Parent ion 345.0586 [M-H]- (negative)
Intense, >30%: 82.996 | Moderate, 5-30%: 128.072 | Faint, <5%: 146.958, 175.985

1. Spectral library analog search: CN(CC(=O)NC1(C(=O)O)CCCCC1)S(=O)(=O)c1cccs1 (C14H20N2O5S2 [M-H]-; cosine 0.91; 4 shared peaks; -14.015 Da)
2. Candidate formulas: C13H18N2O5S2 (+0.5 ppm), C18H12F2O5 (+1.7 ppm), C14H14N6OS2 (-3.4 ppm), C8H14Cl2F2N8O (+6.7 ppm), C9H16ClFN4O7 (-9.5 ppm); 120 CHNOPSFCl formulas within 10 ppm
3. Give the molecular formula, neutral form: C13H18N2O5S2
4. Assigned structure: CN(CC(=O)NC1(C(=O)O)CCCC1)S(=O)(=O)c1cccs1
5. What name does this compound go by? 1-[2-(N-methylthiophene-2-sulfonamido)acetamido]cyclopentane-1-carboxylic acid
6. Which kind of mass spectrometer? Bruker timsTOF Pro 2
7. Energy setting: 60 eV
8. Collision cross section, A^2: 172.5
